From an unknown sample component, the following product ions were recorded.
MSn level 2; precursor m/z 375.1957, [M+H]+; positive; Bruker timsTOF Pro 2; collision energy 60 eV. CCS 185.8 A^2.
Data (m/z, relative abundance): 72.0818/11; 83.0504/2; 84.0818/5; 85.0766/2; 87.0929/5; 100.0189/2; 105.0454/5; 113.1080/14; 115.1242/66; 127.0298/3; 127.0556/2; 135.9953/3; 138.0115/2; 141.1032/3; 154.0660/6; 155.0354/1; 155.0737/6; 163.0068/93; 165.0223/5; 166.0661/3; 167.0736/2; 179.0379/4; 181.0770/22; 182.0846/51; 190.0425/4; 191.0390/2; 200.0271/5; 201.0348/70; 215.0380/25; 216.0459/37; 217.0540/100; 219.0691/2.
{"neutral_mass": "374.1873", "fragments": "217.0540 C12H10ClN2+, 215.0380 C12H8ClN2+, 182.0846 C12H10N2+, 163.0068 C8H4ClN2+, 155.0737 C11H9N+, 115.1242 C6H15N2+, 113.1080 C6H13N2+, 72.0818 C4H10N+", "diagnostic_ions": "84.0818 = tetrahydropyridinium (piperidine type)", "formula": "C20H27ClN4O", "smiles": "CCN1CCN(C(=O)CC2CCN(c3c(Cl)cccc3C#N)CC2)CC1"}
